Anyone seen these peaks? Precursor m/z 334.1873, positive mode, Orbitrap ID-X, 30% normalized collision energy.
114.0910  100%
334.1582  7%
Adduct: [M+H]+
Neutral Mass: 333.1801
Candidate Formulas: C16H23N5O3 (-0.2 ppm), C8H25ClFN9O2 (-1.1 ppm), C10H24N9O2P (+2.9 ppm), C11H26F3N5OS (-3.0 ppm); 12 CHNOPSFCl formulas within 5 ppm
Formula: C16H23N5O3
Precursor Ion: C16H24N5O3+
Fragments: 114.0910 C6H12NO+
Rdbe: 8
Smiles: Cc1cnc2c(c1NCCN1CCOCC1)c(=O)n(C)c(=O)n2C
